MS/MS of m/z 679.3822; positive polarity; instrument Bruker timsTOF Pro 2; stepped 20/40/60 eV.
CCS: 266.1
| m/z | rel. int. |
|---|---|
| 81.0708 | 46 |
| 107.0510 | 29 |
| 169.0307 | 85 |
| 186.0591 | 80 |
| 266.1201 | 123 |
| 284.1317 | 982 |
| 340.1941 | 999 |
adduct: [2M+H]+
formula: C18H29NO3S
fragments: 340.1941 C18H30NO3S+, 284.1317 C14H22NO3S+, 266.1201 C14H20NO2S+, 186.0591 C8H12NO2S+, 169.0307 C8H9O2S+
smiles: CC(C)(C)OC1CC(NCc2ccc(S(C)(=O)=O)cc2)C1(C)C
